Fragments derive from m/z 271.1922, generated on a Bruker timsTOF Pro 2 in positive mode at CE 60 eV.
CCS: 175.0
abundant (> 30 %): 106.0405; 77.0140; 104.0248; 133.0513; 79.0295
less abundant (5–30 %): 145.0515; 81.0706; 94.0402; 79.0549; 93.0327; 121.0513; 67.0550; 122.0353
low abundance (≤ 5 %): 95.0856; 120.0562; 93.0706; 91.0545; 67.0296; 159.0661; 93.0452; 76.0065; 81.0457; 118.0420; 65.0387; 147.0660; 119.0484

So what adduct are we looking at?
[M+H]+
Molecular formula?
C16H22N4
Output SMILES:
N#Cc1cnc(N2CCCC2CCC2CCCC2)cn1
Record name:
5-[2-(2-cyclopentylethyl)pyrrolidin-1-yl]pyrazine-2-carbonitrile
